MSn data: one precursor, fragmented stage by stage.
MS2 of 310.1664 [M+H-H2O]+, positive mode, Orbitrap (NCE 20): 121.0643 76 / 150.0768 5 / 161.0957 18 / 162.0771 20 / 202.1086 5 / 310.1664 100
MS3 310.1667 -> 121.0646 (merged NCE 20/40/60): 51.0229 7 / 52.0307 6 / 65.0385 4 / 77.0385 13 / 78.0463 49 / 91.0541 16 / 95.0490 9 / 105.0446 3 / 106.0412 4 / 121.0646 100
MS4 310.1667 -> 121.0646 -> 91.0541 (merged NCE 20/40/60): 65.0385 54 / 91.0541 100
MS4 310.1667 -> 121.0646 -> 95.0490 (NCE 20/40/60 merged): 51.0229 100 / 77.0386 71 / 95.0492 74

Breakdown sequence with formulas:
C17H20N5O+ -(C9H11N5)-> C8H9O+ -(CH2O)-> C7H7+
C17H20N5O+ -(C9H11N5)-> C8H9O+ -(C2H2)-> C6H7O+
Determine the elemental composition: C17H21N5O2. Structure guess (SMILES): COc1ccc(CC(C)(O)CNc2ncnc3c2ncn3C)cc1.
